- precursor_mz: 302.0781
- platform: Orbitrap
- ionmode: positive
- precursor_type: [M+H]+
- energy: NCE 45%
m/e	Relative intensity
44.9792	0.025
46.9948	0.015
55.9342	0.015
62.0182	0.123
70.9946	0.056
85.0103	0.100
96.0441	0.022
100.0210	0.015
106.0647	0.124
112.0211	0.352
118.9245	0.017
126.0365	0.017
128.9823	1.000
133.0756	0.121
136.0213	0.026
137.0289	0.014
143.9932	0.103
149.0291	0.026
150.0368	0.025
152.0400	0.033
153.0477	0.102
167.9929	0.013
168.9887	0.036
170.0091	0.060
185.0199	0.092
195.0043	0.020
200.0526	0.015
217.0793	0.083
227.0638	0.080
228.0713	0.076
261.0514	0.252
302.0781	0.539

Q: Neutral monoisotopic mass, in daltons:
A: 301.0707
Q: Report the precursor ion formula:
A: C15H16N3S2+
Q: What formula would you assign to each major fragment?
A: 112.0211 C5H6NS+, 106.0647 C7H8N+
Q: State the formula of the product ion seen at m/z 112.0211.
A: C5H6NS+
Q: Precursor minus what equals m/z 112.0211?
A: C10H10N2S
Q: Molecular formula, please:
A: C15H15N3S2
Q: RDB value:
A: 10
Q: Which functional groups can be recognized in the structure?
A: aniline nitrogen, benzene ring, thiazole
Q: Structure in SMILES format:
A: Cc1ccc(Nc2nc(-c3sc(C)nc3C)cs2)cc1
